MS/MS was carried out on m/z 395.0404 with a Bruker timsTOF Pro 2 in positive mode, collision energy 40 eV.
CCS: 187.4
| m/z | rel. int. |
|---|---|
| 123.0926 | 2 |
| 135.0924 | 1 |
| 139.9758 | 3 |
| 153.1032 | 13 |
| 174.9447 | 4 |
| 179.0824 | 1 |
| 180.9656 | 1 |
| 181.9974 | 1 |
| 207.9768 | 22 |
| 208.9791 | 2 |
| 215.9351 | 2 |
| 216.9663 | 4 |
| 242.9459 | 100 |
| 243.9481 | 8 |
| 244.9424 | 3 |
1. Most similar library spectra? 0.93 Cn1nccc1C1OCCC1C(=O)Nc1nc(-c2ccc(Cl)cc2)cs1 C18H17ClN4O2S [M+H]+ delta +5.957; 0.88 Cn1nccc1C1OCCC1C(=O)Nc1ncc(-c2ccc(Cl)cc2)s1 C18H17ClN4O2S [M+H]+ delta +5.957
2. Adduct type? [M+H]+
3. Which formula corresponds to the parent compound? C16H15ClN4O2S2
4. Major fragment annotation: 242.9459 C8H4ClN2OS2+, 216.9663 C7H6ClN2S2+, 153.1032 C8H13N2O+
5. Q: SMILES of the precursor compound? O=C(Nc1nc(-c2ccc(Cl)s2)cs1)C1CCOC1c1ccnn1C
